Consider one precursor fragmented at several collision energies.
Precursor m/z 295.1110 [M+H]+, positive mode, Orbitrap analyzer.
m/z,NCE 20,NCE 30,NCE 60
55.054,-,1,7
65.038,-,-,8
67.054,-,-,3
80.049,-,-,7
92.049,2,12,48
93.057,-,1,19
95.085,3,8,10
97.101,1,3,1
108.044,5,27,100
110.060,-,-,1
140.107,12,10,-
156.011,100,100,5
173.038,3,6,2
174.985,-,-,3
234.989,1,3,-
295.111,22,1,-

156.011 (C6H6NO2S+) dominates at low energy and 108.044 (C6H6NO+) at high energy.
Formula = C14H18N2O3S
Smiles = O=S(=O)(Cc1cccnc1)NC(=O)C1CCC2CC2C1
